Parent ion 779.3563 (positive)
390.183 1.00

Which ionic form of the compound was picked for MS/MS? [2M+H]+
What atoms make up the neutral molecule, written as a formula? C23H23N3O3
Precursor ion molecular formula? C46H47N6O6+
Main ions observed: 390.183 C23H24N3O3+
Instrument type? Bruker timsTOF Pro 2
Collision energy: 20 eV
Collision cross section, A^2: 277.5
